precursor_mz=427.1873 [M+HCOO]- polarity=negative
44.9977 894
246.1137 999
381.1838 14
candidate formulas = C22H26N2O4 (-0.4 ppm), C13H28FN6O4P (-0.7 ppm), C15H26N8O2S (-2.2 ppm), C16H27N6O3P (+2.3 ppm); 35 CHNOPSFCl formulas within 5 ppm
formula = C22H26N2O4
fragments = 246.1137 C14H16NO3-
groups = amide, lactam, methoxy, benzene ring
smiles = CCCOc1ccc(CNC(=O)C2CC(=O)N(c3ccc(OC)cc3)C2)cc1
instrument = Orbitrap ID-X
collision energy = NCE 20%
